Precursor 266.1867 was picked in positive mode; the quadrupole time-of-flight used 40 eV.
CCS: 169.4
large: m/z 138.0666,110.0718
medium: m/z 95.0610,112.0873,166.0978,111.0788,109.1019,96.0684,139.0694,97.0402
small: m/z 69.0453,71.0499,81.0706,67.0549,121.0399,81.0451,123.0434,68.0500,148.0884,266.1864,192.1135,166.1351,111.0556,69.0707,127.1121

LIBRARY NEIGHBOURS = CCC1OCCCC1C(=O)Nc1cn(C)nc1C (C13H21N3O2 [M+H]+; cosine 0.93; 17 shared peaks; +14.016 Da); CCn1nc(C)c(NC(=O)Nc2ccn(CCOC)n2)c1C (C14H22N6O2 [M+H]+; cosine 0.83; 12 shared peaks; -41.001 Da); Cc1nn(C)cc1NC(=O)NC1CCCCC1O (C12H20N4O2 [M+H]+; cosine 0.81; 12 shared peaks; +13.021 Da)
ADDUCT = [M+H]+
NEUTRAL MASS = 265.1790
FORMULA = C14H23N3O2
FRAGMENTS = 138.0666 C6H8N3O+; 110.0718 C5H8N3+; 95.0610 C5H7N2+
SMILES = CC(C)C1OCCCC1C(=O)Nc1cn(C)nc1C
NAME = N-(1,3-dimethyl-1H-pyrazol-4-yl)-2-(propan-2-yl)oxane-3-carboxamide
